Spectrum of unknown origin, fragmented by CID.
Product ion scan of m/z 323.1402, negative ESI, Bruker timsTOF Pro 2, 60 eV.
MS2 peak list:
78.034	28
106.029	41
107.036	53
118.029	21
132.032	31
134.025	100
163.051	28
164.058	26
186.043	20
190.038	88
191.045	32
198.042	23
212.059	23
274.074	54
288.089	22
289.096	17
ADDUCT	[M-H]-
NEUTRAL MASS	324.1474
PRECURSOR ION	C19H19N2O3-
FRAGMENTS	274.074 C17H10N2O2-, 198.042 C11H6N2O2-, 190.038 C9H6N2O3-, 164.058 C8H8N2O2-, 163.051 C8H7N2O2-
FORMULA	C19H20N2O3
RDBE	11
GROUPS	amide, methoxy, benzene ring
SMILES	CNC(=O)c1cc(OC)ccc1NC(=O)C1CC1c1ccccc1
